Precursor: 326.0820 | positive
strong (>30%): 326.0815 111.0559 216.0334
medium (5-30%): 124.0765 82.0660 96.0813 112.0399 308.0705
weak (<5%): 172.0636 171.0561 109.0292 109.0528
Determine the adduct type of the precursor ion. [M+H]+. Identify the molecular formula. C13H15N3O5S. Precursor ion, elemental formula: C13H16N3O5S+. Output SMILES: Cc1oc(S(=O)(=O)N(C)C)cc1C(=O)Nc1ccncc1O. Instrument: Bruker timsTOF Pro 2. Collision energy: 20/40/60 eV combined.
